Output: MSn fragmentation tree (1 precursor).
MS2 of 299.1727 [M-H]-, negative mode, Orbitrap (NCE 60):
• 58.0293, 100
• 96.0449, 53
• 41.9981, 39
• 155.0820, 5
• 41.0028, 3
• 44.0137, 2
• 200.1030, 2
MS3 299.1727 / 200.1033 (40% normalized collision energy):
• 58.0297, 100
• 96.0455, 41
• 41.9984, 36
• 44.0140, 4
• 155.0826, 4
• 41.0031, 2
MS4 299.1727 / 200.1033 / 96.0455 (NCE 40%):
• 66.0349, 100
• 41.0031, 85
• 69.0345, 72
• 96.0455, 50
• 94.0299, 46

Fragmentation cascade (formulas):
C13H23N4O4-, minus C5H9NO gives C8H14N3O3-, minus C3H8N2O2 gives C5H6NO-
Formula	C13H24N4O4
Name	1-{2-[(butylcarbamoyl)amino]-2-oxoethyl}-3-hydroxypiperidine-3-carboxamide
Smiles	C1N(CC(=O)NC(=O)NCCCC)CCCC1(O)C(N)=O
